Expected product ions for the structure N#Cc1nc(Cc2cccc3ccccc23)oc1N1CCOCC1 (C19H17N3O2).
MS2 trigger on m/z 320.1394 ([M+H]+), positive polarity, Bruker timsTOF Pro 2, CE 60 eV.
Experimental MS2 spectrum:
68.051 5 C4H6N+
70.030 8 C3H4NO+
93.046 5
112.077 10
114.056 21
115.056 38
141.071 100 C11H9+
148.051 7 C7H6N3O+
151.055 4
152.062 6
153.070 3
178.066 4 C13H8N+
192.077 13 C9H10N3O2+
